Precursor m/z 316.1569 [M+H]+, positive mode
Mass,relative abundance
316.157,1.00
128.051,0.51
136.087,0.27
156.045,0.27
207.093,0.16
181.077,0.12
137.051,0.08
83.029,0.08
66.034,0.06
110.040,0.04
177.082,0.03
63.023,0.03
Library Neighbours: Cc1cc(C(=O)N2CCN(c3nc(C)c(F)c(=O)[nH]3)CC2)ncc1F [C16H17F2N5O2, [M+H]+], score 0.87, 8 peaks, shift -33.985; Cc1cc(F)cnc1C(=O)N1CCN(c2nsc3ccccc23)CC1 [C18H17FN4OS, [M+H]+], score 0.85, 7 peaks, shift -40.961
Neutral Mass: 315.1495
Candidate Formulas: C16H18FN5O (+0.3 ppm), C13H27F2NOS2 (-1.9 ppm), C15H25NO4S (-2.6 ppm); 16 CHNOPSFCl formulas within 5 ppm
Formula: C16H18FN5O
Smiles: N1(C(=O)c2ncc(C)cc2F)CCN(c2ncncc2C)CC1
Instrument: Orbitrap ID-X, MSn scans merged into one pseudo-MS2
Collision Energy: NCE 20/40/45/60 merged
